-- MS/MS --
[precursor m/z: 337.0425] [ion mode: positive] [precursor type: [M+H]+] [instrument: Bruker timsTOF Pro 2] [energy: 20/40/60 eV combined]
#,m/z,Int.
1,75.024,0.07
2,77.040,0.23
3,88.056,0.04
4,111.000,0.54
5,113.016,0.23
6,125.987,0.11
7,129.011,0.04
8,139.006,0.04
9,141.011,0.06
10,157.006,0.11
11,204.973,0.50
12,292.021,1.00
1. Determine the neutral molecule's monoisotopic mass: 336.0347
2. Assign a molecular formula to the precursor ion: C12H15ClFN2O4S+
3. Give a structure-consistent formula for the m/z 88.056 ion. C4H7FN+
4. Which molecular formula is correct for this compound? C12H14ClFN2O4S
5. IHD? 6
6. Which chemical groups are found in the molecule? amide; methoxy; sulfonamide; benzene ring; pyrrolidine; aryl chloride
7. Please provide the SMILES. COc1ccc(Cl)cc1S(=O)(=O)N1CC(F)CC1C(N)=O
